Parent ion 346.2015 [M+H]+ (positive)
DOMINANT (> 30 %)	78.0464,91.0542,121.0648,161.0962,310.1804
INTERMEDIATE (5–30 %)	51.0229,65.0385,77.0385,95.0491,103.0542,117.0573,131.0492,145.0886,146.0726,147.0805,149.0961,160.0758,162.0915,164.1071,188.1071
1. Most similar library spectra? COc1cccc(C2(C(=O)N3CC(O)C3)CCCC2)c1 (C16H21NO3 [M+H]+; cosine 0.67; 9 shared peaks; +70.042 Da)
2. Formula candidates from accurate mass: C20H27NO4 (+0.6 ppm), C10H25F2N7O4 (+1.8 ppm), C15H30F3NO2S (-2.1 ppm), C15H27F4NO3 (+4.4 ppm); 15 CHNOPSFCl formulas within 5 ppm
3. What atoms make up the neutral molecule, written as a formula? C20H27NO4
4. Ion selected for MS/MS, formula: C20H28NO4+
5. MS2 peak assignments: 310.1804 C20H24NO2+; 161.0962 C11H13O+; 121.0648 C8H9O+; 91.0542 C7H7+; 78.0464 C6H6+
6. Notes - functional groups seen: alcohol; methoxy; secondary amine; benzene ring
7. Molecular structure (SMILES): COc1ccc(C(O)C(C)NC(C)C(O)c2ccc(OC)cc2)cc1
8. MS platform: Orbitrap ID-X, MSn scans merged into one pseudo-MS2
9. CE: stepped or merged NCE 20/30/40/60
